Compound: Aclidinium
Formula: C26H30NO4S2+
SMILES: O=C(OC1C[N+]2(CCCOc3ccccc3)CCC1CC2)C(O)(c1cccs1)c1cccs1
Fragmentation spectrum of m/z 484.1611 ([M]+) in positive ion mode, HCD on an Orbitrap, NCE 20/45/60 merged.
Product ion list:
79.0541  3 C6H7+
96.0807  10 C6H10N+
107.0490  17 C7H7O+
110.9898  6 C5H3OS+
122.0963  3 C8H12N+
124.1120  16 C8H14N+
128.1068  5 C7H14NO+
135.0803  10 C9H11O+
140.1069  35 C8H14NO+
152.1432  3 C10H18N+
168.1383  4 C10H18NO+
194.9931  3 C9H7OS2+
216.1382  14 C14H18NO+
244.1691  3 C16H22NO+
262.1797  100 C16H24NO2+
484.1610  20 C26H30NO4S2+
